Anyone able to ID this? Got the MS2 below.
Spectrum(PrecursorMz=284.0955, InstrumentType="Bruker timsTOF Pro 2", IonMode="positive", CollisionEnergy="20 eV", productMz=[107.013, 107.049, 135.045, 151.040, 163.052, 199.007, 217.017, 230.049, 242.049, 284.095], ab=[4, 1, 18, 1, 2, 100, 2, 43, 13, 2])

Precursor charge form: [M+H]+
Neutral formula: C13H17NO4S
Structural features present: sulfonamide; benzene ring
Molecular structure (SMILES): CN(C1CCC1)S(=O)(=O)c1cccc2c1OCCO2
